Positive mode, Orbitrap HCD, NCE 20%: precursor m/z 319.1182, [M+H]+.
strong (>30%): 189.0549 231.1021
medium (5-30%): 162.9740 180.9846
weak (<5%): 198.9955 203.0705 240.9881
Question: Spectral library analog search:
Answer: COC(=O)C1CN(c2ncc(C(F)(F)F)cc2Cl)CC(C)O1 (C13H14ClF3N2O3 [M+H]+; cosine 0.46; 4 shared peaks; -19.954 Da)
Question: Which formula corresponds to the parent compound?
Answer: C17H18O6
Question: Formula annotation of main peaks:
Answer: 231.1021 C14H15O3+; 203.0705 C12H11O3+; 189.0549 C11H9O3+
Question: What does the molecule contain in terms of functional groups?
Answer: ester, ketone, methoxy, benzene ring
Question: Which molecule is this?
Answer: Hainanmurpanin
Question: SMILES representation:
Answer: COc1ccc2ccc(=O)oc2c1C(OC(C)=O)C(=O)C(C)C
Question: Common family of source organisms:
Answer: Rutaceae
